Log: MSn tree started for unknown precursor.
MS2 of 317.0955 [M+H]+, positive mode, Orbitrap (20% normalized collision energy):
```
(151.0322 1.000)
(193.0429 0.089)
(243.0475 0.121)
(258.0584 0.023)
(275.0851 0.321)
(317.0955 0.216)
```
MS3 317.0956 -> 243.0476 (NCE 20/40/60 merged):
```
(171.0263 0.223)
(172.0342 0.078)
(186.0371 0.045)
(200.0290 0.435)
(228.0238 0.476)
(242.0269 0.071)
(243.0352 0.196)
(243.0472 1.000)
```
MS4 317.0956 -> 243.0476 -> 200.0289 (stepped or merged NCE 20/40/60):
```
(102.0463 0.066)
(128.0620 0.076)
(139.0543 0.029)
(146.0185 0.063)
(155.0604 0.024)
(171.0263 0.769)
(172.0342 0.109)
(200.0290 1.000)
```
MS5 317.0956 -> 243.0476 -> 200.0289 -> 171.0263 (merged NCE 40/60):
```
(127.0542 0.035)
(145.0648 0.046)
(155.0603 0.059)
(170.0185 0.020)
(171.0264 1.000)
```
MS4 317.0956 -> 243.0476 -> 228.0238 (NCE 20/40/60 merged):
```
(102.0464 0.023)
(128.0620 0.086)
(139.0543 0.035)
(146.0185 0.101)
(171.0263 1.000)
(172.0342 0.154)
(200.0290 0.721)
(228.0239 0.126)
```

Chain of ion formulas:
C16H17N2O3S+ -(C2H6N2O)-> C14H11O2S+ -(C2H3O)-> C12H8OS+ -(CHO)-> C11H7S+
C16H17N2O3S+ -(C2H6N2O)-> C14H11O2S+ -(CH3)-> C13H8O2S+
{"formula": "C16H16N2O3S", "smiles": "COc1ccc(C2CC(c3ccsc3)=NN2C(C)=O)cc1O"}
